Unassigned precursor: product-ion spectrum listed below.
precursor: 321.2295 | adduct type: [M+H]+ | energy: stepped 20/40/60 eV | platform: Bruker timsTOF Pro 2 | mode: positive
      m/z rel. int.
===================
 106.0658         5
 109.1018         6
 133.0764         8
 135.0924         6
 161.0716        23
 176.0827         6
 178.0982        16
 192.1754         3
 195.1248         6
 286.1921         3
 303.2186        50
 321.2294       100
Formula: C17H28N4O2
Smiles: CC1CCC(O)(CN2CCCCC2c2[nH]ncc2C(N)=O)CC1
